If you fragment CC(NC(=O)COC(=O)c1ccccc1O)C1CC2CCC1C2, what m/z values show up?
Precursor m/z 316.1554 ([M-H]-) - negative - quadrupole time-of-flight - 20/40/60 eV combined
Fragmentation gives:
                     m/e    RelativeIntensity (%)                    label
                 75.0091                        7
                 93.0345                       91                   C6H5O-
                137.0245                      100                  C7H5O3-
                151.0397                        4                  C8H7O3-
                196.1345                        8               C11H18NO2-
                258.1508                       44               C16H20NO2-
                316.1556                       67               C18H22NO4-
Collision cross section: 175.9
